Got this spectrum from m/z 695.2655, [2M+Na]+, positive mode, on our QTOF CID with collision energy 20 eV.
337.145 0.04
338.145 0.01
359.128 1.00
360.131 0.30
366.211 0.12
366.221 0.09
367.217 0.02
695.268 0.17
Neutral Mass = 336.1386
Formula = C19H17FN4O
